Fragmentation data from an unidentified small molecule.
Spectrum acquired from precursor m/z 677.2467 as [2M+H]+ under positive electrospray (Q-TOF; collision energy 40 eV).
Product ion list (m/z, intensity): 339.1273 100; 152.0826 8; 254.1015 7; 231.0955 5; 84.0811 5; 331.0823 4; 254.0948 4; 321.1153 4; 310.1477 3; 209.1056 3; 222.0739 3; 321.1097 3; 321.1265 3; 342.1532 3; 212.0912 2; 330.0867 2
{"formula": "C15H16F2N4O3", "smiles": "O=C(COc1cc(F)cc(F)c1)N1CCCCC1c1nc(=O)[nH][nH]1"}
